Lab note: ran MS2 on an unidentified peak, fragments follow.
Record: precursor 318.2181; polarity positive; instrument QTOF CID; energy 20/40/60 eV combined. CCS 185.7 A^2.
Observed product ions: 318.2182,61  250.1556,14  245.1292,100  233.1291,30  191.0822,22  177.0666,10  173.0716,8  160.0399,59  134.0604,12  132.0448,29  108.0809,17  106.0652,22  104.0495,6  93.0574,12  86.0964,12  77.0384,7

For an [M+H]+ ion, the uncharged species has mass 318.2181 - 1.0073 = 317.2108 Da.
Mass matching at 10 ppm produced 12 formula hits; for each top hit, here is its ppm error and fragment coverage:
C11H27N9S -0.6 ppm, 85%
C18H27N3O2 +1.6 ppm, 100%
C13H28ClN7 +4.3 ppm, 65%
Highest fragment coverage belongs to C18H27N3O2, which deviates by +1.6 ppm and has RDBE 7.
Fragment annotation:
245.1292 C14H17N2O2+, loss of C4H11N
233.1291 C13H17N2O2+, loss of C5H11N
191.0822 C10H11N2O2+, loss of C8H17N
160.0399 C9H6NO2+, loss of C9H22N2
132.0448 C8H6NO+, loss of C10H22N2O
The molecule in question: 5-[(cyclopentylcarbamoyl)amino]-N,2-dimethyl-N-(propan-2-yl)benzamide (C18H27N3O2), SMILES C1CCC(NC(=O)Nc2ccc(C)c(C(=O)N(C)C(C)C)c2)C1.
